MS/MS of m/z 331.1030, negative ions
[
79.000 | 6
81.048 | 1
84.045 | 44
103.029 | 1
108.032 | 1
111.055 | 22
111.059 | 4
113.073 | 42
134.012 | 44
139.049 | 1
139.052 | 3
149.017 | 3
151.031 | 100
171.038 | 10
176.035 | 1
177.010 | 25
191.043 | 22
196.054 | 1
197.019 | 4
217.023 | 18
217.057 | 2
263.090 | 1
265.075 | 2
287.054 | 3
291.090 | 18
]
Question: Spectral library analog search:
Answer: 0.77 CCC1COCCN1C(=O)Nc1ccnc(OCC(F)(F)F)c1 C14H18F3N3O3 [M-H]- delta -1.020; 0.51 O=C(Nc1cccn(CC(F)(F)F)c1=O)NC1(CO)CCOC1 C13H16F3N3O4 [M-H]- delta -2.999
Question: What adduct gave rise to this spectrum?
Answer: [M-H]-
Question: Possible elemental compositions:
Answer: C14H20O9 (-1.4 ppm), C13H15F3N4O3 (+2.0 ppm), C11H12N10O3 (+2.7 ppm), C9H22FN4O4PS (+5.8 ppm), C11H15ClF2N8 (+8.0 ppm); 71 CHNOPSFCl formulas within 10 ppm
Question: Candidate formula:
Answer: C13H15F3N4O3
Question: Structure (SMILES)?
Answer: CC1C(=O)NCCN1C(=O)Nc1ccnc(OCC(F)(F)F)c1
Question: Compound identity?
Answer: 2-methyl-3-oxo-N-[2-(2,2,2-trifluoroethoxy)pyridin-4-yl]piperazine-1-carboxamide
Question: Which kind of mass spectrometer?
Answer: Bruker timsTOF Pro 2
Question: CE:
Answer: 40 eV
Question: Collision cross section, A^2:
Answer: 177.1
